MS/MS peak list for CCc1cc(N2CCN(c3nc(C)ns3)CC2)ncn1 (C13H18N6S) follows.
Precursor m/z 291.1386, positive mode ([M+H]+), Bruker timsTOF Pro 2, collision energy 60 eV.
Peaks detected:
x=80.0499 y=76
x=100.0219 y=55
x=106.0655 y=80
x=107.0617 y=69 <C6H7N2+>
x=108.0684 y=90 <C6H8N2+>
x=123.0921 y=83
x=127.0328 y=63 <C5H7N2S+>
x=134.0741 y=39
x=135.0794 y=55 <C7H9N3+>
x=136.0869 y=52 <C7H10N3+>
x=148.0873 y=60 <C8H10N3+>
x=150.1028 y=84 <C8H12N3+>
x=161.0946 y=93 <C9H11N3+>
x=176.1187 y=100 <C10H14N3+>
